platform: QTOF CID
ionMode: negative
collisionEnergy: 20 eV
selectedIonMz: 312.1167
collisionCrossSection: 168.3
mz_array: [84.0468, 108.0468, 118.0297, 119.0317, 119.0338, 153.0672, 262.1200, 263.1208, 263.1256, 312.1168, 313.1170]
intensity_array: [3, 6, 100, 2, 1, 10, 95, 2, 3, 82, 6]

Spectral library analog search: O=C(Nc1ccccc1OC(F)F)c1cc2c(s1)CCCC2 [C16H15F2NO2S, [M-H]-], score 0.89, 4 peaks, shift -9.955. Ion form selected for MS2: [M-H]-. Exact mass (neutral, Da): 313.1238. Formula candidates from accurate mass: C14H17F2N3O3 (+0.6 ppm), C12H14F3N7 (-7.4 ppm), C22H16FN (-8.6 ppm); 36 CHNOPSFCl formulas within 10 ppm. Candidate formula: C14H17F2N3O3. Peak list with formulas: 262.1200 C13H16N3O3-, 153.0672 C7H9N2O2-, 118.0297 C7H4NO-. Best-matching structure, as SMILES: CC(C(=O)Nc1ccc(OC(F)F)cc1)N1CCNC(=O)C1. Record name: N-[4-(difluoromethoxy)phenyl]-2-(3-oxopiperazin-1-yl)propanamide.
